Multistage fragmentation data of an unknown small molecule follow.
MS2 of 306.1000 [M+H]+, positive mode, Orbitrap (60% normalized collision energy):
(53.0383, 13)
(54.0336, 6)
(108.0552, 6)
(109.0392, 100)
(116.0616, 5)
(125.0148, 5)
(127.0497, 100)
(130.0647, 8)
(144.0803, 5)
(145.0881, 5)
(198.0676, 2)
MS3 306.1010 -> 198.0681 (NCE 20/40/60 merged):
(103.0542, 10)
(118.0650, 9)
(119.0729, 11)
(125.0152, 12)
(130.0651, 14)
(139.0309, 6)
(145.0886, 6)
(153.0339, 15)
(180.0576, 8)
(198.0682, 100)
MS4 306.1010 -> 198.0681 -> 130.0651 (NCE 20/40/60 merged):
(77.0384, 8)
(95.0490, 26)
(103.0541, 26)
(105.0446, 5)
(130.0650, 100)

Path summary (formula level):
C15H17ClN3O2+ -(C5H4N2O)-> C10H13ClNO+ -(CH5ClO)-> C9H8N+
What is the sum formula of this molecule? C15H16ClN3O2. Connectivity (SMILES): Cc1cc(C(=O)N2CCOC(c3ccc(Cl)cc3)C2)n[nH]1.
